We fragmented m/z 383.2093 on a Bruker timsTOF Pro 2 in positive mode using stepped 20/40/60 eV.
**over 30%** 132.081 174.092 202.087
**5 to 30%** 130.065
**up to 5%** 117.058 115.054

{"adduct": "[M+H]+", "precursor_ion": "C21H27N4O3+", "fragments": "202.087 C12H12NO2+, 174.092 C11H12NO+, 132.081 C9H10N+, 130.065 C9H8N+", "formula": "C21H26N4O3", "smiles": "CC(=O)N1Cc2ccccc2CC1C(=O)N1CCN(Cc2cc(C)no2)CC1"}
